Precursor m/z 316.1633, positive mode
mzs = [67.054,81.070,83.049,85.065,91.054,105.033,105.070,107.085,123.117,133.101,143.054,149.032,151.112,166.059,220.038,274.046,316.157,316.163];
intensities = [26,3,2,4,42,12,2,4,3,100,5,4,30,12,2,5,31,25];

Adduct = [M+H]+
Candidate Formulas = C11H26ClN3O5 (-0.2 ppm), C15H20F3N3O (+0.6 ppm), C17H24ClF2N (-1.6 ppm); 16 CHNOPSFCl formulas within 5 ppm
Formula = C15H20F3N3O
Smiles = O=C(NCc1ncc(C(F)(F)F)[nH]1)C1CC1C1CCCCC1
Instrument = Orbitrap ID-X
Collision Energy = 20% (normalized)
